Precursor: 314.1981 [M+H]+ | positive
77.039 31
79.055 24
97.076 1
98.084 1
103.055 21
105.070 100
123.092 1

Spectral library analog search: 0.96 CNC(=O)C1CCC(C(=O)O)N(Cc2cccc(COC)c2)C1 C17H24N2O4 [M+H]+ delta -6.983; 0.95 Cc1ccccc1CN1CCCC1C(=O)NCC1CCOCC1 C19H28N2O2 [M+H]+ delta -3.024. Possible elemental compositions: C9H25ClFN9 (+0.9 ppm), C17H23N5O (+1.8 ppm), C14H24FN5O2 (-1.9 ppm), C15H28N3O2P (-3.5 ppm), C12H23F4N5 (+6.0 ppm); 17 CHNOPSFCl formulas within 10 ppm. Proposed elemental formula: C17H23N5O. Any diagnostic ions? 77.039 = phenyl. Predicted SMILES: Cc1ccccc1CN1CCCN(C(=O)Cn2ccnn2)CC1. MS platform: Bruker timsTOF Pro 2. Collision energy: 60 eV. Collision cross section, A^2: 170.1.
